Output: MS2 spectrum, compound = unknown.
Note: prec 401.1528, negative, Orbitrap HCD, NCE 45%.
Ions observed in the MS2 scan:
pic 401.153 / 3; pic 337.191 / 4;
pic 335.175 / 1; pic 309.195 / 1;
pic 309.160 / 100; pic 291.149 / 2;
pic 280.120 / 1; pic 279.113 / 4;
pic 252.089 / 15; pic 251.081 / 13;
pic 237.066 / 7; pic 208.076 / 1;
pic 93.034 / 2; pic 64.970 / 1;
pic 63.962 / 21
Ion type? [M-H]-
What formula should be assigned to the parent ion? C21H25N2O4S-
Top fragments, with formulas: 309.160 C19H21N2O2-, 252.089 C15H12N2O2-, 63.962 O2S-
Assign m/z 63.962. O2S-
Which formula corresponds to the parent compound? C21H26N2O4S
Degree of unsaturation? 10
Structure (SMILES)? CCCCOc1ccc(C(=O)Nc2cc(N3CCCS3(=O)=O)ccc2C)cc1
